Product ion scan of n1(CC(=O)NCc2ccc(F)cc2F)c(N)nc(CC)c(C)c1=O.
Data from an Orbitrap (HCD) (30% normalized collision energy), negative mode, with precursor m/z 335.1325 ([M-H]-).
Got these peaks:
ion 109.0764: 100
ion 152.0822: 11
ion 166.0977: 10
ion 191.0929: 15
ion 192.0769: 19
ion 205.0405: 7
ion 225.0475: 7
ion 335.1315: 10
